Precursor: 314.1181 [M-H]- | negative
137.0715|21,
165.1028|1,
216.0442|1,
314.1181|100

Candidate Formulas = C13H21N3O4S (+0.3 ppm), C13H19ClFN5O (-2.7 ppm), C14H17N7S (-3.9 ppm), C8H16F3N7O3 (-4.1 ppm); 22 CHNOPSFCl formulas within 5 ppm
Formula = C13H21N3O4S
Rdbe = 5
Groups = alcohol, sulfonamide, pyrazole
Smiles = O=S(=O)(NC1CCC(O)CC1)c1cnn(C2CCOC2)c1
Instrument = Orbitrap ID-X
Collision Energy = NCE 20%
